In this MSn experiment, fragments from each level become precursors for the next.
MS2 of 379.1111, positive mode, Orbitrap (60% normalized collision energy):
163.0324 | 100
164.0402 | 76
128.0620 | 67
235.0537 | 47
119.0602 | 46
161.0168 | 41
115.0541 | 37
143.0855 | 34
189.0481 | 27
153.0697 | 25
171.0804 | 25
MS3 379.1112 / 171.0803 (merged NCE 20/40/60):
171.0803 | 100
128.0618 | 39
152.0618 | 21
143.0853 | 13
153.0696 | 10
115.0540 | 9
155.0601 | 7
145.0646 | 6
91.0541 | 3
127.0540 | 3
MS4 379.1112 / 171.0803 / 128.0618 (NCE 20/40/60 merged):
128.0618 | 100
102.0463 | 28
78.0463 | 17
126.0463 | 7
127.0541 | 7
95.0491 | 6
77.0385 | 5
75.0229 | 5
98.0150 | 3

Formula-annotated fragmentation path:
C21H19N2O3S+, minus C9H8N2O2S gives C12H11O+, minus C2H3O gives C10H8+
1. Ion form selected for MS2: [M+H]+
2. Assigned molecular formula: C21H18N2O3S
3. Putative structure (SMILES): O=C(O)Cn1c(SCCOc2cccc3ccccc23)nc2ccccc21
